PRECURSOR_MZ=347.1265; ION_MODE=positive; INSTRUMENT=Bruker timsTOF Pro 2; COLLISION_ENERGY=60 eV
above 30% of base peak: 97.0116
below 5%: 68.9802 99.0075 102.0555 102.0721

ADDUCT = [M+H]+
NEUTRAL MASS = 346.1185
FORMULA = C15H23FN2O2S2
GROUPS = amide, alcohol, tertiary amine, thioether, pyrrolidine, thiophene
SMILES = CSCCC(O)C(=O)NCC1CC(F)CN1Cc1cccs1
